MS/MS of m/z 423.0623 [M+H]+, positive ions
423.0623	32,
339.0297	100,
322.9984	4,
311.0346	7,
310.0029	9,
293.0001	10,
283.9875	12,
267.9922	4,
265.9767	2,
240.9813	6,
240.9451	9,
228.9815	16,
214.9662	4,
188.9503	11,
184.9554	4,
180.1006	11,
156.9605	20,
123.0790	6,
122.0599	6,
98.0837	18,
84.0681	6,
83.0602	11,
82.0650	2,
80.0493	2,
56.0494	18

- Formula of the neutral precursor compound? C18H16Cl2N4O4
- What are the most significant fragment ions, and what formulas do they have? 339.0297 C15H13Cl2N2O3+; 310.0029 C14H10Cl2NO3+; 283.9875 C12H8Cl2NO3+; 240.9451 C10H3Cl2O3+; 180.1006 C8H12N4O+; 98.0837 C5H10N2+; 83.0602 C4H7N2+; 56.0494 C3H6N+
- Please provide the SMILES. Cc1nonc1CN1CCN(C(=O)c2cc(=O)c3cc(Cl)cc(Cl)c3o2)CC1
- Instrument: Orbitrap ID-X, MSn scans merged into one pseudo-MS2
- Energy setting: stepped or merged NCE 20/30/40/60
